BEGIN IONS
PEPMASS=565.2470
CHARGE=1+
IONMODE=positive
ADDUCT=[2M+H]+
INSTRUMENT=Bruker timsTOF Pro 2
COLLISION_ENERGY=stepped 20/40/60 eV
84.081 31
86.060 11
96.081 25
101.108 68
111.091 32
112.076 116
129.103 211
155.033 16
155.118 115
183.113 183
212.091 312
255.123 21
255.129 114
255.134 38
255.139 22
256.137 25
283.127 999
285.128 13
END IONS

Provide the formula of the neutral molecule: C11H17F3N2O3. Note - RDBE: 3. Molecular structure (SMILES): CC1C(=O)NCCCN1C(=O)CCOCC(F)(F)F.
